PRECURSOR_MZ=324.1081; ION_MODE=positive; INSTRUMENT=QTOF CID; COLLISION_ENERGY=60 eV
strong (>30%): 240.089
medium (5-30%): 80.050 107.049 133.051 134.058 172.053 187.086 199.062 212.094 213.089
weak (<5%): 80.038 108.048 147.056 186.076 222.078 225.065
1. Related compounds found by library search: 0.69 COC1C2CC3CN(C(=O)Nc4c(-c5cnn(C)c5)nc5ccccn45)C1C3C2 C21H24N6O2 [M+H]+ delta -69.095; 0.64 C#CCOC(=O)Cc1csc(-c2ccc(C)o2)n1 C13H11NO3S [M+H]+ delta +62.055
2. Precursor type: [M+H]+
3. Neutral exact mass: 323.0994
4. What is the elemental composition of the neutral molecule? C14H12F3N5O
5. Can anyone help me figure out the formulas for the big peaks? 240.089 C12H10N5O+; 212.094 C11H10N5+; 133.051 C6H5N4+; 107.049 C7H7O+
6. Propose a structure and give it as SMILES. c1(Nc2cccc(OCC(F)(F)F)c2)ncnc2c1ncn2C
7. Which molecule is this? 9-methyl-N-[3-(2,2,2-trifluoroethoxy)phenyl]-9H-purin-6-amine
